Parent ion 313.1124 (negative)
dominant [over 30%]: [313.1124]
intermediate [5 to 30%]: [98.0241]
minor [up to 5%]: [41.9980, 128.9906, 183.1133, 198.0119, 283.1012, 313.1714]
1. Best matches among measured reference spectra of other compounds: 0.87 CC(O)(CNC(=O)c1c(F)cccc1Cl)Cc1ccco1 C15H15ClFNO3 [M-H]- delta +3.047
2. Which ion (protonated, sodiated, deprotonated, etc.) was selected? [M-H]-
3. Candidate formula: C15H20ClFN2O2
4. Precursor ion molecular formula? C15H19ClFN2O2-
5. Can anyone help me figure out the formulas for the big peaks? 183.1133 C9H15N2O2-; 98.0241 C4H4NO2-
6. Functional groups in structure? amide, alcohol, tertiary amine, benzene ring, piperidine, aryl fluoride, aryl chloride
7. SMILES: O=C(NC(CO)CN1CCCCC1)c1cc(F)cc(Cl)c1
8. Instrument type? Orbitrap ID-X
9. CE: 20% (normalized)
